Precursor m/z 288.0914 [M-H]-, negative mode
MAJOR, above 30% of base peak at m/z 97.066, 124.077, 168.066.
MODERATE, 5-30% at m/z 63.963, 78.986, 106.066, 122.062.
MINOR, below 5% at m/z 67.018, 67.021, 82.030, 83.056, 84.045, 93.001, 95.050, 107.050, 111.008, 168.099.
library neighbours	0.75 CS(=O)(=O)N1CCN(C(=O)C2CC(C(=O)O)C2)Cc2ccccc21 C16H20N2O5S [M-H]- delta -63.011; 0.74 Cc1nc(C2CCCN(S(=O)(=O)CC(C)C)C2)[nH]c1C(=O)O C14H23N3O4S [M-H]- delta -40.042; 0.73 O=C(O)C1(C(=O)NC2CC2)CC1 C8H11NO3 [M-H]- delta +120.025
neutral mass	289.0984
candidate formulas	C12H19NO5S (+1.0 ppm), C15H16ClN3O (+1.7 ppm), C13H15N5OS (-3.6 ppm), C10H16FN5O2S (-7.6 ppm), C11H20N3O2PS (-9.4 ppm); 38 CHNOPSFCl formulas within 10 ppm
formula	C12H19NO5S
precursor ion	C12H18NO5S-
groups	carboxylic acid; amide; sulfone
smiles	CC(CS(C)(=O)=O)N(C(=O)C1CC1C(=O)O)C1CC1
instrument	Bruker timsTOF Pro 2
collision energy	40 eV
ccs	164.3
